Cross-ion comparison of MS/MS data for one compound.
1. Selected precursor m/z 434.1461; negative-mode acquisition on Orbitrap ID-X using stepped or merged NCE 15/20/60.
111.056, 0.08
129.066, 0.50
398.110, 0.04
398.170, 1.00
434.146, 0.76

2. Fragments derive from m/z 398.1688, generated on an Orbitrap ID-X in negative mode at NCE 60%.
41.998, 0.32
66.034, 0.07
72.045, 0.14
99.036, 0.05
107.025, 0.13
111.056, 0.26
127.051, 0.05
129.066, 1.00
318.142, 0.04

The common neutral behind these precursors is 399.1767 from 434.1461 as [M+Cl]-, 399.1761 from 398.1688 as [M-H]-.
1. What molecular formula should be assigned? C19H24F3N3O3
2. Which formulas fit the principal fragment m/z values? from the [M-H]- precursor, 129.066 C5H9N2O2-; 111.056 C5H7N2O-; 107.025 C5H3N2O-; 72.045 C3H6NO-; 41.998 CNO-
3. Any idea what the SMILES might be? CC(=O)N1CC(O)CC1C(=O)NC1CN(CC(F)(F)F)CC1c1ccccc1
